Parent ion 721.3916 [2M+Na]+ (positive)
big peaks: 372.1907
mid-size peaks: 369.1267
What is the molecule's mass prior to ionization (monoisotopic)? 349.2002
Neutral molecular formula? C18H27N3O4
Instrument: Bruker timsTOF Pro 2
Which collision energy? 20 eV
Collision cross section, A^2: 263.7
